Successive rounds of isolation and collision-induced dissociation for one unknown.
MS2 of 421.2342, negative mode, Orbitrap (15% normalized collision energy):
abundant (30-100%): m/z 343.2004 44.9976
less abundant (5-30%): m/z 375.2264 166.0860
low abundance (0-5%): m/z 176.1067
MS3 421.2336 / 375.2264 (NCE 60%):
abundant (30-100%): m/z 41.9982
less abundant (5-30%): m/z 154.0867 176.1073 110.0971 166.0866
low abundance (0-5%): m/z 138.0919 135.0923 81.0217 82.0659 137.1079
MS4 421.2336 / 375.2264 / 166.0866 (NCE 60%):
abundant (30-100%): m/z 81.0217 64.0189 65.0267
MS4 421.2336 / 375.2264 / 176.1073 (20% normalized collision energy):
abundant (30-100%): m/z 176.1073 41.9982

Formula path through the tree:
C22H33N2O6-, minus CH2O2 gives C21H31N2O4-, minus C12H19NO2 gives C9H12NO2-
C22H33N2O6-, minus CH2O2 gives C21H31N2O4-, minus C10H17NO3 gives C11H14NO-
1. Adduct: [M+HCOO]-
2. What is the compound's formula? C21H32N2O4
3. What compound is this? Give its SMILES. COC(=O)C(CC(C)C)NC(=O)CCNC(=O)c1ccc(C(C)(C)C)cc1
